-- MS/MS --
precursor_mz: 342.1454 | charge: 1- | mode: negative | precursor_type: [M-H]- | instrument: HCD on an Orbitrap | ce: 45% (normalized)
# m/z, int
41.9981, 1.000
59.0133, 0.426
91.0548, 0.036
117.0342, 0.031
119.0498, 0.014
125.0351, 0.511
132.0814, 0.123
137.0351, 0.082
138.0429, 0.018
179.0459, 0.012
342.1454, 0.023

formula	C18H21N3O4
fragments	132.0814 C9H10N-, 125.0351 C5H5N2O2-, 41.9981 CNO-
diagnostic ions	41.9981 = cyanate
smiles	Cc1[nH]c(=O)[nH]c(=O)c1CCC(=O)N1CCOCC1c1ccccc1
